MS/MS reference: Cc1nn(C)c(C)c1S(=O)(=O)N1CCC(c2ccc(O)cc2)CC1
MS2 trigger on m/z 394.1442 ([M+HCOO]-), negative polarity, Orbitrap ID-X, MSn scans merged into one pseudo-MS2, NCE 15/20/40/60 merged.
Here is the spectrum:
s (> 30 %): 44.9978, 348.1387 [C17H22N3O3S-]
m (5–30 %): 173.0384 [C6H9N2O2S-], 119.0497 [C8H7O-], 310.1197
w (≤ 5 %): 109.0768 [C6H9N2-], 41.9982, 108.0455
